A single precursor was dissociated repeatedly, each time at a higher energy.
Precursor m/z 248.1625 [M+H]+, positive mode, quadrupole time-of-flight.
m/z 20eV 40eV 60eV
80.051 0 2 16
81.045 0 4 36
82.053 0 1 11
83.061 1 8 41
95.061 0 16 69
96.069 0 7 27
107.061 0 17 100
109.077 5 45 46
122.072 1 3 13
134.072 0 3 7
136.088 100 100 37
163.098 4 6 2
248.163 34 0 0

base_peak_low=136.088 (C7H10N3+); base_peak_high=107.061 (C6H7N2+)
1. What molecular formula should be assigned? C11H17N7
2. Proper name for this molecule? 5-({5H,6H,7H,8H-imidazo[1,2-a]pyrazin-7-yl}methyl)-1-propyl-1H-1,2,3,4-tetrazole
3. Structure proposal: n1nnc(CN2CCn3ccnc3C2)n1CCC
